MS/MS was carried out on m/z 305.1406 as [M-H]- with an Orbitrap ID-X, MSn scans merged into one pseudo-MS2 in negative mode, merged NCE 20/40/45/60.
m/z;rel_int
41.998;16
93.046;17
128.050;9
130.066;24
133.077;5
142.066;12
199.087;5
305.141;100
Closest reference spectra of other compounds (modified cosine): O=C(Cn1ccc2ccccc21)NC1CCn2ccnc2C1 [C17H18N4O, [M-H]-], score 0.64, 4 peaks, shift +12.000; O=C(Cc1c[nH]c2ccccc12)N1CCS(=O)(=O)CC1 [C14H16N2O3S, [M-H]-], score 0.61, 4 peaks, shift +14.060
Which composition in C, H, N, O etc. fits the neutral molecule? C18H18N4O
What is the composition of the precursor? C18H17N4O-
Which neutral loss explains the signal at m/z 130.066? C9H9N3O
Identify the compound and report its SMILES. O=C(Cc1c[nH]c2ccccc12)NC1CN(c2ccccn2)C1
What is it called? 2-(1H-indol-3-yl)-N-[1-(pyridin-2-yl)azetidin-3-yl]acetamide
